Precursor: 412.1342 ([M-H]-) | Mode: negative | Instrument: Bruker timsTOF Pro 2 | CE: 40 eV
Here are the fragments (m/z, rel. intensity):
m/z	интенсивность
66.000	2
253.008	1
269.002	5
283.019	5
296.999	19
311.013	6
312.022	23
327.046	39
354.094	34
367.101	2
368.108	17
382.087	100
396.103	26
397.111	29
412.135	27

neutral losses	CH3 (a methyl radical) to 397.111, C5H11N (piperidine) to 327.046
formula	C21H23N3O4S
smiles	COc1ccc(-c2csc3nc(CC(=O)N4CCCCC4)[nH]c(=O)c23)cc1OC
